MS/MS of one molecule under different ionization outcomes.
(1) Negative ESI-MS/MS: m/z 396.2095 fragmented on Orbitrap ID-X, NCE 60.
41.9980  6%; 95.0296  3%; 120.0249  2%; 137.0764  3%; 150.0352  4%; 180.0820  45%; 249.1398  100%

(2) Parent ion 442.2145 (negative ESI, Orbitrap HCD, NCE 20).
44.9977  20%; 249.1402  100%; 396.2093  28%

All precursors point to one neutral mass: 397.2168 from 396.2095 as [M-H]-, 397.2163 from 442.2145 as [M+HCOO]-.
formula: C23H28FN3O2
fragments: from the [M-H]- precursor, 41.9980 CNO-
smiles: c1ccccc1CCNC(=O)N1CCCC(C)(C(=O)NCc2ccc(F)cc2)C1
name: N3-[(4-FLUOROPHENYL)METHYL]-3-METHYL-N1-(2-PHENYLETHYL)PIPERIDINE-1,3-DICARBOXAMIDE
